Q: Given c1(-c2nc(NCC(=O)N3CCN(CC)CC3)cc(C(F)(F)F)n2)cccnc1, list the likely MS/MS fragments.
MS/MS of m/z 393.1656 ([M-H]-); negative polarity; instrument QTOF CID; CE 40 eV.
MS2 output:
```
100.0006  2
120.0065  7
184.0315  3 = C10H3FN3-
204.0378  40 = C10H4F2N3-
224.0443  79 = C10H5F3N3-
231.0487  14 = C11H5F2N4-
239.0547  4 = C10H6F3N4-
251.0578  3
252.0391  23
259.0425  3
279.0498  100 = C12H6F3N4O-
393.1678  17 = C18H20F3N6O-
```
Collision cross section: 190.2
